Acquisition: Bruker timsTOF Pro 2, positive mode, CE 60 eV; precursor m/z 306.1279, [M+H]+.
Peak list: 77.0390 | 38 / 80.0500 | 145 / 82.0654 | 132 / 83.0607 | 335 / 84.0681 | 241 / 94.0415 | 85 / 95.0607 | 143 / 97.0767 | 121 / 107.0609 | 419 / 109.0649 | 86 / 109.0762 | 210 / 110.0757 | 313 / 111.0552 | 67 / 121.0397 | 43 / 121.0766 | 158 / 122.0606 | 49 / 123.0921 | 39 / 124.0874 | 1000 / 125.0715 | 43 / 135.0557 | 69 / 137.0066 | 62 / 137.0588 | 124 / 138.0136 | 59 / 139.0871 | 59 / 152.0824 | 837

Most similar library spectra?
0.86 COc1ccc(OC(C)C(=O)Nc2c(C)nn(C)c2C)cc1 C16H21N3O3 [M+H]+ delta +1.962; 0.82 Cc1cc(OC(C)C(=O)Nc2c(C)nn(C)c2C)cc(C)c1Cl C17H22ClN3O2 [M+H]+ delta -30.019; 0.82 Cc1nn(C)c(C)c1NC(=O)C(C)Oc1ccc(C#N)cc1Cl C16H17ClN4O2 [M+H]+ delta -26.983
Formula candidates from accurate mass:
C15H19N3O2S (+2.7 ppm), C13H24NO3PS (-2.7 ppm), C14H21ClFNO3 (+4.0 ppm), C12H23N3O2S2 (-8.3 ppm); 40 CHNOPSFCl formulas within 10 ppm
Provide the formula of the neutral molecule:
C15H19N3O2S
Major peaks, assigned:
152.0824 C7H10N3O+; 124.0874 C6H10N3+; 109.0762 C6H9N2+; 109.0649 C7H9O+; 107.0609 C6H7N2+; 97.0767 C5H9N2+; 95.0607 C5H7N2+; 80.0500 C5H6N+
Compound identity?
2-[(4-methoxyphenyl)sulfanyl]-N-(1,3,5-trimethyl-1H-pyrazol-4-yl)acetamide
Report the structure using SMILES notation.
C(=O)(CSc1ccc(OC)cc1)Nc1c(C)nn(C)c1C
